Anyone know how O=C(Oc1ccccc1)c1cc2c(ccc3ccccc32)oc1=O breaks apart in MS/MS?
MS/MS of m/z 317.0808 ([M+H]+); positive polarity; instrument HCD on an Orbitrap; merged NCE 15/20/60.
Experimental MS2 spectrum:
>30%: 139.0541 / 241.0499
5-30%: 195.0439 / 223.0396
<5%: 169.0647
